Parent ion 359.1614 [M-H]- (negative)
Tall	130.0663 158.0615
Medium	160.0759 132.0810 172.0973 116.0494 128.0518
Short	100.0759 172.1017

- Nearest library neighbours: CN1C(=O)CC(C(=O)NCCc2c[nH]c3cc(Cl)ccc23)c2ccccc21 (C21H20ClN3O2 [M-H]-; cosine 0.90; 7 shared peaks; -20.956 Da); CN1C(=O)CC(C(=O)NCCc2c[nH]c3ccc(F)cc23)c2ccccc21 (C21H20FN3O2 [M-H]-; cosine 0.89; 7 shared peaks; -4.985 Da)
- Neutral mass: 360.1685
- Formulas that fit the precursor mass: C19H24N2O5 (+0.4 ppm), C16H31ClF2O2S (-4.1 ppm), C20H25FN2OS (+4.2 ppm), C14H28Cl2F2N4 (+7.7 ppm); 69 CHNOPSFCl formulas within 10 ppm
- Which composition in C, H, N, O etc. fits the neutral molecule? C19H24N2O5
- MS2 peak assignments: 172.0973 C8H14NO3-, 160.0759 C10H10NO-, 158.0615 C10H8NO-, 132.0810 C9H10N-, 130.0663 C9H8N-
- Structure, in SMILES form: CN1C(=O)CC(C(=O)N(CCC(=O)O)C2CCOCC2)c2ccccc21
- Identified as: 3-[1-(1-methyl-2-oxo-1,2,3,4-tetrahydroquinolin-4-yl)-N-(oxan-4-yl)formamido]propanoic acid
- Instrument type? Bruker timsTOF Pro 2
- Which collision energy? 60 eV
- CCS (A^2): 190.5
